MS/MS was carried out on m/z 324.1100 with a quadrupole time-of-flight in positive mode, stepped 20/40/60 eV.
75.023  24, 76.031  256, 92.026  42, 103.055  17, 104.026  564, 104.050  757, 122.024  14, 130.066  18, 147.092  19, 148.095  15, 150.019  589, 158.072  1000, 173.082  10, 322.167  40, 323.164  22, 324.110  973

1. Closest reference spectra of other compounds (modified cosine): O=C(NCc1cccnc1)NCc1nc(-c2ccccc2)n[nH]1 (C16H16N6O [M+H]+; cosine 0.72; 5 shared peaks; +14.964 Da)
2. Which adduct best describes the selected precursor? [M+H]+
3. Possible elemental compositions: C16H13N5O3 (+2.7 ppm), C11H13F4N5O2 (+6.8 ppm), C15H17NO7 (+6.9 ppm), C21H13N3O (-9.7 ppm); 52 CHNOPSFCl formulas within 10 ppm
4. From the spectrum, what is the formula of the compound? C16H13N5O3
5. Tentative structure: O=C(NCc1nc(-c2ccccc2)n[nH]1)c1cccc([N+](=O)[O-])c1
6. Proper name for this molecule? 3-nitro-N-[(3-phenyl-1H-1,2,4-triazol-5-yl)methyl]benzamide
